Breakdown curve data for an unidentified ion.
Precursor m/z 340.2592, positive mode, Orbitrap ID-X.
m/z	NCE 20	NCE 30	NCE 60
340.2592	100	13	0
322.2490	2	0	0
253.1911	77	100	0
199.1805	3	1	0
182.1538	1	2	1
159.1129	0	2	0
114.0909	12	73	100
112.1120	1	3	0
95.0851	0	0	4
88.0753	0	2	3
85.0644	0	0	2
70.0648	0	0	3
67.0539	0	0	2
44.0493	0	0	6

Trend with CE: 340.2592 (C18H34N3O3+) dominant early, 114.0909 (C6H12NO+) dominant late.
{"adduct": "[M+H]+", "formula": "C18H33N3O3", "smiles": "O=C(CN1CCCC1CO)NCC1(N2CCOCC2)CCCCC1"}
